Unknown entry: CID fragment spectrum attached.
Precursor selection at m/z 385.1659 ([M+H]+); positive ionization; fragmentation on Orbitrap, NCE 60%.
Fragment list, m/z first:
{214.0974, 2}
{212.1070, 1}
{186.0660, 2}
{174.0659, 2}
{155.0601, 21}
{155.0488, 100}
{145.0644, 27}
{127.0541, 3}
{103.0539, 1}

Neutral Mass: 384.1586
Precursor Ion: C23H21N4O2+
Formula: C23H20N4O2
Smiles: O=C(NCCCn1nc(-c2ccncc2)ccc1=O)c1ccc2ccccc2c1
